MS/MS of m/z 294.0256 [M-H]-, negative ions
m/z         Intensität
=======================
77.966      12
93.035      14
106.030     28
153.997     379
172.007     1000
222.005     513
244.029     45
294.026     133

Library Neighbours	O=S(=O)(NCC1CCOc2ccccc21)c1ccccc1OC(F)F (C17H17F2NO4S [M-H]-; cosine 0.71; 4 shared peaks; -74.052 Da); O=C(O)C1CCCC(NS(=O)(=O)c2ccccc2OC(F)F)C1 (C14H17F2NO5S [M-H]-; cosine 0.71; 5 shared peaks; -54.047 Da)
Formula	C10H11F2NO5S
Groups	carboxylic acid, sulfonamide, benzene ring
Smiles	O=C(O)CCNS(=O)(=O)c1ccccc1OC(F)F
Name	3-[2-(difluoromethoxy)benzenesulfonamido]propanoic acid
Instrument	Bruker timsTOF Pro 2
Collision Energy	stepped 20/40/60 eV
Ccs	153.8
